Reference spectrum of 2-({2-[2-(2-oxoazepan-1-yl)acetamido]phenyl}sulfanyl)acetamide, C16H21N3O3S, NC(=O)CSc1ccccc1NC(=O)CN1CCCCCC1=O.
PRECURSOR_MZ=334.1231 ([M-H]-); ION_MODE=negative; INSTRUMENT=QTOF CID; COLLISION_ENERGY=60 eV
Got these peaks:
# ABUNDANT [> 30 %]
150.0023	124.0231	123.0154
